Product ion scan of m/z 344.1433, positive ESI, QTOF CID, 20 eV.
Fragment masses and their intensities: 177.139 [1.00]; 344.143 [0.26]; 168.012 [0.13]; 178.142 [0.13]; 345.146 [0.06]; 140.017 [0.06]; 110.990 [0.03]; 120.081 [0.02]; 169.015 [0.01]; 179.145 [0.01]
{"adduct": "[M+H]+", "neutral_mass": "343.1354", "candidate_formulas": "C13H24F3N3S2 (-1.0 ppm), C15H22FN3O3S (-1.7 ppm), C18H21N3O2S (+1.7 ppm), C11H18FN9OS (+6.2 ppm), C11H21F3N5O2P (-7.2 ppm); 59 CHNOPSFCl formulas within 10 ppm", "formula": "C18H21N3O2S", "fragments": "177.139 C11H17N2+, 168.012 C7H6NO2S+, 140.017 C6H6NOS+, 110.990 C5H3OS+", "groups": "amide, aniline nitrogen, benzene ring, piperazine, thiophene", "smiles": "CC1CN(C(=O)CNC(=O)c2cccs2)CCN1c1ccccc1", "name": "N-[2-(3-methyl-4-phenylpiperazin-1-yl)-2-oxoethyl]thiophene-2-carboxamide"}
